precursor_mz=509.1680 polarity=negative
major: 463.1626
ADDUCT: [M+HCOO]-
NEUTRAL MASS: 464.1696
CANDIDATE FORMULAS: C15H26FN8O6P (+0.2 ppm), C24H24N4O6 (+0.5 ppm), C27H23F3N2O2 (-2.9 ppm), C25H25FN4O2S (+3.4 ppm); 135 CHNOPSFCl formulas within 5 ppm
FORMULA: C24H24N4O6
PRECURSOR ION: C25H25N4O8-
FRAGMENTS: 463.1626 C24H23N4O6-
NEUTRAL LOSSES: CH2O2 (formic acid from the adduct) to 463.1626
SMILES: CCn1c(=O)[nH]c2cc(C(=O)N3CCC(C(=O)Nc4ccc5c(c4)OCO5)CC3)ccc2c1=O
INSTRUMENT: Orbitrap ID-X
COLLISION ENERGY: NCE 15%
